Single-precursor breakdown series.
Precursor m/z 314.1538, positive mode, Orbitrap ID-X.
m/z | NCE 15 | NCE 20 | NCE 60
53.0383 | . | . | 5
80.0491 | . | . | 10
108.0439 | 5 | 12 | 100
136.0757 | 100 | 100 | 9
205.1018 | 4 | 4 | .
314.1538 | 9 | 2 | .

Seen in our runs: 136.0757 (C8H10NO+) tops the low-energy scan, 108.0439 (C6H6NO+) tops the high-energy scan.
Adduct: [M+H]+
Fragments: 136.0757 C8H10NO+; 108.0439 C6H6NO+; 80.0491 C5H6N+
Formula: C14H23N3O3S
Smiles: CCOc1ccc(CN2CCN(S(=O)(=O)CC)CC2)cn1
Name: 1-(ETHANESULFONYL)-4-[(6-ETHOXYPYRIDIN-3-YL)METHYL]PIPERAZINE
